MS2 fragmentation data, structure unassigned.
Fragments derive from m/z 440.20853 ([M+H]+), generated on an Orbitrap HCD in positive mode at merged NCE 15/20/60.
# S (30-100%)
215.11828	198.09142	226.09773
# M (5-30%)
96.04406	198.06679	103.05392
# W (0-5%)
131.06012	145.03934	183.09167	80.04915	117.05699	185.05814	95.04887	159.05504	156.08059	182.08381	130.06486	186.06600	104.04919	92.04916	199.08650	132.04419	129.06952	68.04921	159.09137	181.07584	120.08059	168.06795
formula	C26H25N5O2
smiles	O=C(Nc1cc(C2CC2)nn1-c1ccccc1)NC(Cn1ccccc1=O)c1ccccc1
